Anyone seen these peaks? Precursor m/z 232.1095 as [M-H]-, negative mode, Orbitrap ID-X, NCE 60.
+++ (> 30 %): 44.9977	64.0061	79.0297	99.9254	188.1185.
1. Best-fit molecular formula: C12H15N3O2
2. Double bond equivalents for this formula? 7
3. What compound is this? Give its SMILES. Cn1nc(C(C)(C)C)c2cc(C(=O)O)cnc21
